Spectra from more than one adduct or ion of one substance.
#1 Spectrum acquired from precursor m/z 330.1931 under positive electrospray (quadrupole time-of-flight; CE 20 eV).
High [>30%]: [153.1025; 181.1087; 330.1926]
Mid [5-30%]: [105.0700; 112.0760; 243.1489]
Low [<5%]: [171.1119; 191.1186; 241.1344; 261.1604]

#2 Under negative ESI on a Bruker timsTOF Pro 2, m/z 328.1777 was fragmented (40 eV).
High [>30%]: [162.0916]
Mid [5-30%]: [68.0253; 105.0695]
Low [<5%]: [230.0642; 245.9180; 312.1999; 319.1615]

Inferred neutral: 329.1858 from 330.1931 as [M+H]+; 329.1850 from 328.1777 as [M-H]-
{"formula": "C17H23N5O2", "fragments": "from the [M+H]+ precursor, 243.1489 C15H19N2O+; 181.1087 C8H13N4O+; 153.1025 C8H13N2O+; 112.0760 C6H10NO+; 105.0700 C8H9+", "smiles": "c1(C)cccc(CNC(=O)CN2CCC(O)(Cn3ccnn3)C2)c1", "name": "2-{3-hydroxy-3-[(1H-1,2,3-triazol-1-yl)methyl]pyrrolidin-1-yl}-N-[(3-methylphenyl)methyl]acetamide"}
